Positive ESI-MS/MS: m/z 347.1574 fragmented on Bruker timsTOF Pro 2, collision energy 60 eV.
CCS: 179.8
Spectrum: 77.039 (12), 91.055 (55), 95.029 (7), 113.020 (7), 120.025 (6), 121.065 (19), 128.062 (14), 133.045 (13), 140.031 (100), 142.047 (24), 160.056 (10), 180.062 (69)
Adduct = [M+H]+
Candidate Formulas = C14H26N4O2S2 (+1.2 ppm), C19H20F2N2O2 (+2.4 ppm), C12H28FN2O4PS (+2.8 ppm), C14H20F6N2O (+6.2 ppm); 65 CHNOPSFCl formulas within 10 ppm
Formula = C19H20F2N2O2
Diagnostic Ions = 91.055 = benzyl/tropylium; 77.039 = phenyl
Groups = amide, methoxy, aniline nitrogen, benzene ring, pyrrolidine, aryl fluoride
Smiles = COC(C(=O)NC1CCN(c2ccc(F)cc2F)C1)c1ccccc1
